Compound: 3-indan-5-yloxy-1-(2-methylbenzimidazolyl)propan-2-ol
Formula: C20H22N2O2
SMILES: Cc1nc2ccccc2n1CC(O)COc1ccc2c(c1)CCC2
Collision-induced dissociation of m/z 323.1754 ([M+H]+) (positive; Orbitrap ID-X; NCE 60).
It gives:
≤ 5 %: [119.0854 [C9H11+]]
5–30 %: [175.0869 [C10H11N2O+],173.1077 [C11H13N2+],145.1012 [C11H13+],145.0761 [C9H9N2+],117.0697 [C9H9+],105.0696 [C8H9+],91.0539 [C7H7+]]
> 30 %: [146.0838 [C9H10N2+],133.0759 [C8H9N2+],132.0681 [C8H8N2+],131.0603 [C8H7N2+]]
